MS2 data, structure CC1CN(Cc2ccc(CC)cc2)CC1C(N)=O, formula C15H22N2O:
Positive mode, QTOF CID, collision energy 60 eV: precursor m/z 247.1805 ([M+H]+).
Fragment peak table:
77.0397 26
78.0472 15
79.0548 8
91.0552 100
93.0710 4
102.0469 2
103.0550 38
104.0629 55
115.0548 14
117.0710 23
119.0863 19
